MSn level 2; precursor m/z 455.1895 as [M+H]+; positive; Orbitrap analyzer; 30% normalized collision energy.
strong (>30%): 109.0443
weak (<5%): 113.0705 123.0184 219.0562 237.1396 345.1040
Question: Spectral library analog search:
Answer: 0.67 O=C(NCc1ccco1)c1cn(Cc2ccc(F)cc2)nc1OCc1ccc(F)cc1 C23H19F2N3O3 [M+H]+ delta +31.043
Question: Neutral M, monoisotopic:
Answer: 454.1816
Question: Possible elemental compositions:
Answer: C24H24F2N4O3 (+1.3 ppm), C28H27N2O2P (+2.7 ppm), C24H27FN4O2S (-3.6 ppm), C19H30F3N2O5P (-4.9 ppm); 116 CHNOPSFCl formulas within 5 ppm
Question: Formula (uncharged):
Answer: C24H24F2N4O3
Question: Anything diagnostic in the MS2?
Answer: 109.0443 = fluorobenzyl
Question: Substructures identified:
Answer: amide; benzene ring; piperazine; pyrazole; aryl fluoride
Question: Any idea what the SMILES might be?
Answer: Fc1ccc(COc2nn(Cc3ccc(F)cc3)cc2C(=O)N2CCN(C(C)=O)CC2)cc1
